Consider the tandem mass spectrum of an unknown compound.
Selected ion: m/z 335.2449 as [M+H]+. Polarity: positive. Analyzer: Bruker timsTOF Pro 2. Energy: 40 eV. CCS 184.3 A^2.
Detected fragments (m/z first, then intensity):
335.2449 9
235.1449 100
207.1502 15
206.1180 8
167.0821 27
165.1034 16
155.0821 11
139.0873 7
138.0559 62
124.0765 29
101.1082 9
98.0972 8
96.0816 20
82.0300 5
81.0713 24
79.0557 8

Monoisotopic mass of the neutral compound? 334.2369. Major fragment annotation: 235.1449 C13H19N2O2+, 207.1502 C12H19N2O+, 167.0821 C8H11N2O2+, 165.1034 C9H13N2O+, 138.0559 C7H8NO2+, 124.0765 C7H10NO+, 96.0816 C6H10N+, 81.0713 C6H9+. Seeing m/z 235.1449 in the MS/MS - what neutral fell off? C5H12N2. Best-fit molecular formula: C18H30N4O2. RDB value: 6. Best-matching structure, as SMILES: CC(C)c1cc(C(=O)N2CCCCC(N3CCN(C)CC3)C2)no1.
